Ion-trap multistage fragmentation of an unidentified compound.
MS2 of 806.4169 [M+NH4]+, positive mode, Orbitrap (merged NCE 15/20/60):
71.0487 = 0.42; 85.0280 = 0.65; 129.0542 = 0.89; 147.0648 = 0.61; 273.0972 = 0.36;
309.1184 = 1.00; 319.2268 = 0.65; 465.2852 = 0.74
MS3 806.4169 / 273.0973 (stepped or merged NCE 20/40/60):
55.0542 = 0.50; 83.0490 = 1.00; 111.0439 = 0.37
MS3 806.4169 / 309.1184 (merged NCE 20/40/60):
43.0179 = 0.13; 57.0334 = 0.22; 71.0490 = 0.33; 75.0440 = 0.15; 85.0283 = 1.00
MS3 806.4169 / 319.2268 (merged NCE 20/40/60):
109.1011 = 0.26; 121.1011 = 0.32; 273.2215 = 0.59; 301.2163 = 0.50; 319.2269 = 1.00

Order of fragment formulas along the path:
C38H64NO17+, minus C26H47NO10 gives C12H17O7+
C38H64NO17+, minus C26H43NO8 gives C12H21O9+
C38H64NO17+, minus C18H33NO14 gives C20H31O3+
- Which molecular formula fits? C38H60O17
- Predicted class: Lipids and lipid-like molecules / Prenol lipids
- Give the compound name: Dulcoside A
- SMILES: C1(O)C(OC(=O)C2(C)CCCC3(C)C4CCC5(OC6OC(CO)C(O)C(O)C6OC6OC(C)C(O)C(O)C6O)CC4(CCC23)CC5=C)OC(CO)C(O)C1O
- Which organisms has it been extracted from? Stevia rebaudiana
